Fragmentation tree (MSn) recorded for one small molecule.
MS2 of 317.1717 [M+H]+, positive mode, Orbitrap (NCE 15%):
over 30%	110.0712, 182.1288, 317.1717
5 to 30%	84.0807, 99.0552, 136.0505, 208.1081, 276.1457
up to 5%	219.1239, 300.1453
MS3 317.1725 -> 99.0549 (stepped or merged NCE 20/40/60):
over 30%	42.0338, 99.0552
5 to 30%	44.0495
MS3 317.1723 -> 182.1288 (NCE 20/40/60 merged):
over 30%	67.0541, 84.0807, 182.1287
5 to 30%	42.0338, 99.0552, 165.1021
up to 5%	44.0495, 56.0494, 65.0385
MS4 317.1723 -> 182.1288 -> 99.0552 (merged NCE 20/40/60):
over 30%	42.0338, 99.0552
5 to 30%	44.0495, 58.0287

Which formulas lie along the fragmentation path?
C15H21N6O2+ -(C11H14N4O)-> C4H7N2O+
C15H21N6O2+ -(C6H5N3O)-> C9H16N3O+ -(C5H9N)-> C4H7N2O+
{"formula": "C15H20N6O2", "smiles": "c1nn(C)cc1OC1CCCC1NC(=O)Nc1cnc(C)nc1"}
